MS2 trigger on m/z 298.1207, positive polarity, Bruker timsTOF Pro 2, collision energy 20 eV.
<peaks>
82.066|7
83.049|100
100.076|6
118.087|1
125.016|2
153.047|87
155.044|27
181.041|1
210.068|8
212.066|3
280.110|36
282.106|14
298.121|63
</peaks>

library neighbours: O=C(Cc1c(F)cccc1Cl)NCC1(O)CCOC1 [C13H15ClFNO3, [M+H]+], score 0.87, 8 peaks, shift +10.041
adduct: [M+H]+
neutral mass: 297.1132
candidate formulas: C10H17F2N3O5 (-0.7 ppm), C15H20ClNO3 (+0.8 ppm), C13H22ClF2NS (+1.6 ppm), C14H17F2N3S (+7.7 ppm), C8H19N5O5S (+9.2 ppm); 32 CHNOPSFCl formulas within 10 ppm
formula: C15H20ClNO3
diagnostic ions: 125.016 = chlorobenzyl
rdbe: 6
groups: amide, alcohol, benzene ring, aryl chloride
smiles: CC(C)(C(=O)NCC1(O)CCOC1)c1cccc(Cl)c1
